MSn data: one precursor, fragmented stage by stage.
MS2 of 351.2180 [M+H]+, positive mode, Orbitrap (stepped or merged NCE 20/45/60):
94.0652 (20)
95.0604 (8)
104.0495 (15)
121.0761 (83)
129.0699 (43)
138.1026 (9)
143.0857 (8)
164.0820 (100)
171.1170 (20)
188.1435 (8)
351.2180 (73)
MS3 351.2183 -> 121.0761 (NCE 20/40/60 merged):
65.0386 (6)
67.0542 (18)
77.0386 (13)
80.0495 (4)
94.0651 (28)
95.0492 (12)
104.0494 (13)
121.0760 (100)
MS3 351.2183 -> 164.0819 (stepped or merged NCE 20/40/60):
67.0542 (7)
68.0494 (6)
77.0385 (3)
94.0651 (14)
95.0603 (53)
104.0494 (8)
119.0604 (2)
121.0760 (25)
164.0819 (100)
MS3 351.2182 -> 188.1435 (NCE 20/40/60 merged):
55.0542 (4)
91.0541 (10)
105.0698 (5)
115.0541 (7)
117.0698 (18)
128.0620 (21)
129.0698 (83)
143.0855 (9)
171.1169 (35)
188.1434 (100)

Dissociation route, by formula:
C21H27N4O+ -(C14H18N2O)-> C7H9N2+
C21H27N4O+ -(C13H17N)-> C8H10N3O+
C21H27N4O+ -(C8H9N3O)-> C13H18N+
1. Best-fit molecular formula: C21H26N4O
2. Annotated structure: O=C(NC1CCc2nc[nH]c2C1)NC1C2CCC1Cc1ccccc1C2
